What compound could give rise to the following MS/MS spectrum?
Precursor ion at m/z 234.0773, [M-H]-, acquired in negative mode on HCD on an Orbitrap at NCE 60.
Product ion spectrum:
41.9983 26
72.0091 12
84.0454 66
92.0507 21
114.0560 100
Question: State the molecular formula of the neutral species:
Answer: C12H13NO4
Question: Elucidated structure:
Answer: O=C(O)c1cccc(NC(=O)C2CCCO2)c1
